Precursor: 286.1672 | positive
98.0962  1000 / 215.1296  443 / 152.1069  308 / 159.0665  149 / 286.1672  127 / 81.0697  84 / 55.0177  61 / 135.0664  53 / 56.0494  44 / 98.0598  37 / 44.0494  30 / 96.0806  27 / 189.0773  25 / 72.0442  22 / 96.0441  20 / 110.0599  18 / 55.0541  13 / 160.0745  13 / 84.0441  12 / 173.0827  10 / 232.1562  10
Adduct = [M+H]+
Candidate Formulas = C12H20FN5O2 (-0.6 ppm), C13H24N3O2P (-2.4 ppm), C14H24ClN3O (-3.0 ppm), C15H19N5O (+3.4 ppm), C11H24FNO6 (+4.1 ppm); 7 CHNOPSFCl formulas within 5 ppm
Formula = C15H19N5O
Fragments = 215.1296 C12H15N4+, 152.1069 C9H14NO+, 98.0962 C6H12N+
Groups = amide, piperidine, pyrimidine
Smiles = C=CC(=O)N1CC(Nc2ncnc3[nH]ccc23)CCC1C
Instrument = Orbitrap ID-X
Collision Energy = NCE 45%
